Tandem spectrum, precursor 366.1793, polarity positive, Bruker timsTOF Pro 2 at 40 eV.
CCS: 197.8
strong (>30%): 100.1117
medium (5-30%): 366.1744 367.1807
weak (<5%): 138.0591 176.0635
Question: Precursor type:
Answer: [M+Na]+
Question: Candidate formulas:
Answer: C12H31ClN5O2P (-0.9 ppm), C19H25N3O3 (+1.4 ppm), C14H25F4N3O2 (+5.2 ppm), C19H28ClF2N (+6.5 ppm), C12H30FN5OS2 (+7.3 ppm); 39 CHNOPSFCl formulas within 10 ppm
Question: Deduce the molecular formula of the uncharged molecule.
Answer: C19H25N3O3
Question: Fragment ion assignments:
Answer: 100.1117 C6H14N+
Question: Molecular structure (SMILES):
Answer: CC(OC(=O)c1cnn(-c2ccccc2)c1)C(=O)N(C(C)C)C(C)C
